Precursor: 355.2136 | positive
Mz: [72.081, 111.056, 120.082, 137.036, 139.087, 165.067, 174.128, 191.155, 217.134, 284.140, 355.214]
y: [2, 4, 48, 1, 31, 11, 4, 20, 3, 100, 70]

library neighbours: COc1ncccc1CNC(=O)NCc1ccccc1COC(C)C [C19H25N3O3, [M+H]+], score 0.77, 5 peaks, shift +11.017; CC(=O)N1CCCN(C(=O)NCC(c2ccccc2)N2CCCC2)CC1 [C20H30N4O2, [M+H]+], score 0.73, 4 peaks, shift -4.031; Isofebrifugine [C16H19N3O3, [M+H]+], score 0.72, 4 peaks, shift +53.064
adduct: [M+H]+
neutral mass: 354.2056
formula: C20H26N4O2
fragments: 284.140 C16H18N3O2+; 191.155 C12H19N2+; 174.128 C12H16N+; 165.067 C8H9N2O2+; 139.087 C7H11N2O+; 120.082 C8H10N+; 111.056 C5H7N2O+
smiles: C1CCN(C(CNC(=O)Nc2cccnc2OCC)c2ccccc2)C1
instrument: Bruker timsTOF Pro 2
collision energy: 20 eV
ccs: 188.3
